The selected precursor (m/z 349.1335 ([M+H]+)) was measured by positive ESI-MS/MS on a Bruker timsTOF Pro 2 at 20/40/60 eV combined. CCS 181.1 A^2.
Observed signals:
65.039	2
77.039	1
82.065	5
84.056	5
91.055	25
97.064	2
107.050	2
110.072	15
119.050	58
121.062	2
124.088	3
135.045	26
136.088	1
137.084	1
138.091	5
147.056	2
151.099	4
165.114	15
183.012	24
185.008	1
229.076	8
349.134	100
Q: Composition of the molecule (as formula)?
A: C16H20N4O3S
Q: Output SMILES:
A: Cc1nc(C2CCN(S(=O)(=O)c3ccc4c(c3)CCO4)CC2)n[nH]1
